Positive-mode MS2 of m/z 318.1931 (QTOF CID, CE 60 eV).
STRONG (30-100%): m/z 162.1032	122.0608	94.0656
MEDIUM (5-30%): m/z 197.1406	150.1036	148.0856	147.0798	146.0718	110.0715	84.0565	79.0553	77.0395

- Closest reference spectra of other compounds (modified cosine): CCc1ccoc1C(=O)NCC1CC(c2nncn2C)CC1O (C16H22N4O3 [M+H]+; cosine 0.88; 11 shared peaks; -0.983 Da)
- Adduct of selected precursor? [M+H]+
- Top-ranked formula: C16H23N5O2
- Formula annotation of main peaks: 162.1032 C9H12N3+; 150.1036 C8H12N3+; 146.0718 C8H8N3+; 122.0608 C7H8NO+; 94.0656 C6H8N+; 84.0565 C3H6N3+; 79.0553 C6H7+; 77.0395 C6H5+
- Give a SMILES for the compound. Cc1cc(C)c(C(=O)NCC2CC(c3nncn3C)CC2O)[nH]1
